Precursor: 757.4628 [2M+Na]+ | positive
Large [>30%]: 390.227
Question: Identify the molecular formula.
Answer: C21H29N5O
Question: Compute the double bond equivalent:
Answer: 10
Question: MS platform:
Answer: Bruker timsTOF Pro 2
Question: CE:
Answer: stepped 20/40/60 eV
Question: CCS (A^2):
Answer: 280.2
